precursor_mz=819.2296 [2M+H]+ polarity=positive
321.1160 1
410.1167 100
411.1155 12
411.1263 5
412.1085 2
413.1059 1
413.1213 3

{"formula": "C21H19N3O4S", "fragments": "410.1167 C21H20N3O4S+", "instrument": "Bruker timsTOF Pro 2", "collision_energy": "20 eV", "ccs": "282.6"}
